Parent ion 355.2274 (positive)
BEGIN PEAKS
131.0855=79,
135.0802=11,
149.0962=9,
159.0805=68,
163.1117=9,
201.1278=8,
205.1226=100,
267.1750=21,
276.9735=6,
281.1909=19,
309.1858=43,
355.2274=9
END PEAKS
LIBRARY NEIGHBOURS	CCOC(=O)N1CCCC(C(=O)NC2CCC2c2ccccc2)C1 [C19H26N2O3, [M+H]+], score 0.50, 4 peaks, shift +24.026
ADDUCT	[M+H]+
CANDIDATE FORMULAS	C17H36Cl2N2O (-1.0 ppm), C20H31FO4 (-1.5 ppm), C23H30O3 (+1.8 ppm), C18H31ClN4O (+4.2 ppm), C17H31N4O2P (+4.7 ppm); 17 CHNOPSFCl formulas within 5 ppm
FORMULA	C23H30O3
FRAGMENTS	309.1858 C21H25O2+; 281.1909 C20H25O+; 267.1750 C19H23O+; 205.1226 C13H17O2+; 163.1117 C11H15O+; 159.0805 C11H11O+; 135.0802 C9H11O+; 131.0855 C10H11+
RDBE	9
NAME	etretinate
SMILES	CCOC(=O)C=C(C)C=CC=C(C)C=Cc1c(C)cc(OC)c(C)c1C
INSTRUMENT	Orbitrap ID-X
COLLISION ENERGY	NCE 20%
